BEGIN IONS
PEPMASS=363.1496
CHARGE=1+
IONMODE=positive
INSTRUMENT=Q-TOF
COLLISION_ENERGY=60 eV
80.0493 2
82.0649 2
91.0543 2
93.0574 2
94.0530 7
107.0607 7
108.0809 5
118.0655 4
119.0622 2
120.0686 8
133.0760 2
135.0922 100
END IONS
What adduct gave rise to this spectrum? [M+H]+. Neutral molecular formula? C17H22N4O3S. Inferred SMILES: C1CCc2nc(CN(C)S(=O)(=O)c3ccc(C(=O)NC)cc3)cn2C1.
